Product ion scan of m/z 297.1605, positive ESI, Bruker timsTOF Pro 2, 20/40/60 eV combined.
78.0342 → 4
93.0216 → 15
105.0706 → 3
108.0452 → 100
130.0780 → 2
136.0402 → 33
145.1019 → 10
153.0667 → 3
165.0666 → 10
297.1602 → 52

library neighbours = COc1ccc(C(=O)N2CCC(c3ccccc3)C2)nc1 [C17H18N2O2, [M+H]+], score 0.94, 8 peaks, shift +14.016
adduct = [M+H]+
formula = C18H20N2O2
fragments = 165.0666 C8H9N2O2+; 145.1019 C11H13+; 136.0402 C7H6NO2+; 108.0452 C6H6NO+; 93.0216 C5H3NO+
groups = amide; methoxy; benzene ring; pyridine; pyrrolidine
smiles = COc1ccc(C(=O)N2CCC(c3ccccc3C)C2)nc1
